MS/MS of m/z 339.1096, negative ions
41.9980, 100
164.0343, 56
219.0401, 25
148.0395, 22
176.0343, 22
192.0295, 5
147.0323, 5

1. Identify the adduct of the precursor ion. [M-H]-
2. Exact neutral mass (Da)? 340.1172
3. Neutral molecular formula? C17H16N4O4
4. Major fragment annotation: 41.9980 CNO-
5. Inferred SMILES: CCn1cccc1-c1noc(CNC(=O)c2ccc3c(c2)OCO3)n1
6. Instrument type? Orbitrap ID-X
7. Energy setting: NCE 30
